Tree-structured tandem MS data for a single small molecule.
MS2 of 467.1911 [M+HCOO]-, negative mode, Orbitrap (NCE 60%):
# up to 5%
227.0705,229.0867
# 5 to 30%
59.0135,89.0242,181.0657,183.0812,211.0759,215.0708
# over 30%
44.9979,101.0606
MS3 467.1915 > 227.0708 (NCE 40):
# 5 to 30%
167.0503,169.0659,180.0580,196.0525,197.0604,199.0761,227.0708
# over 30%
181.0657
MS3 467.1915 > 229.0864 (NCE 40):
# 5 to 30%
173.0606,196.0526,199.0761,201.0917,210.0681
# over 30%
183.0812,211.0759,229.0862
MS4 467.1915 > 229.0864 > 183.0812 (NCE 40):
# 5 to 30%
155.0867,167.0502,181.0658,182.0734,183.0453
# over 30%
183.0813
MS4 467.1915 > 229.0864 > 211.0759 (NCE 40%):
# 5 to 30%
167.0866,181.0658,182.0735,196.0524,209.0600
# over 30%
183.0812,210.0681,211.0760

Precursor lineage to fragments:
C23H31O10- -(C9H18O7)-> C14H13O3- -(CH2O2)-> C13H11O-
C23H31O10- -(C9H18O7)-> C14H13O3- -(H2O)-> C14H11O2-
Q: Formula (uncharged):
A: C22H30O8
Q: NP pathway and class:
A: Terpenoids; Sesquiterpenoids; Germacrane sesquiterpenoids
Q: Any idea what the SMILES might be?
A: C=C1C(=O)OC2C=C(CO)CCC=C(CO)C(OC(C)=O)C(OC(=O)C(C)CC)C12
